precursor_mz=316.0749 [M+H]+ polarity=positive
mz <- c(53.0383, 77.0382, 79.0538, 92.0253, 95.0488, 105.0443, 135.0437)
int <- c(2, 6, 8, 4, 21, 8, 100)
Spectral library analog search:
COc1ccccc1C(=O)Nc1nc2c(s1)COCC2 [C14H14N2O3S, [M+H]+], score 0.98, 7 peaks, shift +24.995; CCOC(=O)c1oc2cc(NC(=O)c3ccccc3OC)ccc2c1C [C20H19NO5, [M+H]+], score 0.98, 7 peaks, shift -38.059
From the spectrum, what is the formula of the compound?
C15H13N3O3S
Major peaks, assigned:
135.0437 C8H7O2+; 95.0488 C6H7O+; 79.0538 C6H7+
Diagnostic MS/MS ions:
135.0437 = methylenedioxybenzyl or methoxybenzoyl, 77.0382 = phenyl
Note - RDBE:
11
functional_groups:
amide, methoxy, benzene ring, thiophene
Give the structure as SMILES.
COc1ccccc1C(=O)Nc1nnc(Cc2cccs2)o1
Instrument:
Orbitrap ID-X
Energy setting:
NCE 60
